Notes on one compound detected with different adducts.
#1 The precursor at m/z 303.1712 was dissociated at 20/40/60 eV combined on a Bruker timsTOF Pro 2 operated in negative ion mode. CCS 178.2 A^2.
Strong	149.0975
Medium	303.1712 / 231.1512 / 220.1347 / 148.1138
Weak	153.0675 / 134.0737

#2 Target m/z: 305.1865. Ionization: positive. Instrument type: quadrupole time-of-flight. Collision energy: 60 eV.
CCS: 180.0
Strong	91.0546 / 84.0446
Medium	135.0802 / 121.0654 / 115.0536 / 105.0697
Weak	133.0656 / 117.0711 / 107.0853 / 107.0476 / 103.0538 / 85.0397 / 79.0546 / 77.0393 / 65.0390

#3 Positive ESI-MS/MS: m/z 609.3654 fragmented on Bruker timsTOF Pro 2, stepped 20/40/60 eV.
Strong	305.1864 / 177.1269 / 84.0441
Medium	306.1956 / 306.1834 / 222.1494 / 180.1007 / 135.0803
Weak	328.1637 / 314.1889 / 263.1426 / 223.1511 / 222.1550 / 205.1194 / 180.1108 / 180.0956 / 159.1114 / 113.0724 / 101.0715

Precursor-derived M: 304.1785 from 303.1712 as [M-H]-; 304.1792 from 305.1865 as [M+H]+; 304.1791 from 609.3654 as [2M+H]+.
- What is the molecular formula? C17H24N2O3
- Peak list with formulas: from the [M+H]+ precursor, 135.0802 C9H11O+; 115.0536 C9H7+; 105.0697 C8H9+; 91.0546 C7H7+; 84.0446 C4H6NO+
- Structure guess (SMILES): Cc1ccc(C(C)C)c(OC(C)C(=O)NC2CNC(=O)C2)c1
